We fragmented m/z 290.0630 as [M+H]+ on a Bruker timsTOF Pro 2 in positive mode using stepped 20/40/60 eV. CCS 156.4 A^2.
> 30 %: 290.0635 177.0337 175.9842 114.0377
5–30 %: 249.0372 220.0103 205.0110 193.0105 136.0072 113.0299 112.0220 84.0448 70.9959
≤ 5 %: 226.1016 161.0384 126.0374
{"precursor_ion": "C10H16N3O3S2+", "formula": "C10H15N3O3S2", "rdbe": "5", "groups": "amide; sulfonamide; thiazole", "smiles": "CC(=O)NC1CN(S(=O)(=O)c2sc(C)nc2C)C1"}
